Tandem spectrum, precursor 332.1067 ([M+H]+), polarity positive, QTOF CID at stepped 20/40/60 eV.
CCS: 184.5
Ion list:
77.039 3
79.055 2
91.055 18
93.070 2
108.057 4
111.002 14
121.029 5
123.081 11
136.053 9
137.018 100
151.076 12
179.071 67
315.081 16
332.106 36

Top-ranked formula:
C16H17N3O3S
Predicted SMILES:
COc1cc(C(=O)NCc2cn3ccsc3n2)cc(OC)c1C
Name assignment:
N-({imidazo[2,1-b][1,3]thiazol-6-yl}methyl)-3,5-dimethoxy-4-methylbenzamide
